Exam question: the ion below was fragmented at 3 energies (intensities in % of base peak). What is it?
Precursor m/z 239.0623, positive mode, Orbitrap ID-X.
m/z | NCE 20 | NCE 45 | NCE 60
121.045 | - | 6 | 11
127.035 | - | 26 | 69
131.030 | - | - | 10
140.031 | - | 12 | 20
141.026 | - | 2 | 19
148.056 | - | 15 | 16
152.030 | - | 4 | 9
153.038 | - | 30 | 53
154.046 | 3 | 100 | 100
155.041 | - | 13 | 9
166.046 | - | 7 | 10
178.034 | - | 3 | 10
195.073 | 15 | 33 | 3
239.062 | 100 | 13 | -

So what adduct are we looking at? [M+H]+. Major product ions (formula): 195.073 C10H9F2N2+. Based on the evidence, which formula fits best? C11H8F2N2O2. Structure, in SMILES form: Cc1c(C(=O)O)cnn1-c1ccc(F)cc1F.
